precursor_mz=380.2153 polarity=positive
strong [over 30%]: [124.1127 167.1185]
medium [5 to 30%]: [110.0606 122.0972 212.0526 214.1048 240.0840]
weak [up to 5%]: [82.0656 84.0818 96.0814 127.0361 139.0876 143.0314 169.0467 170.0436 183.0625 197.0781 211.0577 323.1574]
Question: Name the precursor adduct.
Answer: [M+H]+
Question: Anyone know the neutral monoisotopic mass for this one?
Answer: 379.2071
Question: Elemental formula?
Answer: C20H27F2N3O2
Question: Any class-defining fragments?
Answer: 84.0818 = tetrahydropyridinium (piperidine type)
Question: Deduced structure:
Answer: O=C(NC1CCN(C2CC2)CC1)N1CCC(Oc2ccc(F)cc2F)CC1
Question: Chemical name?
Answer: N-(1-cyclopropylpiperidin-4-yl)-4-(2,4-difluorophenoxy)piperidine-1-carboxamide
Question: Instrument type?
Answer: Bruker timsTOF Pro 2
Question: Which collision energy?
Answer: 40 eV
Question: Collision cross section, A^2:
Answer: 194.2
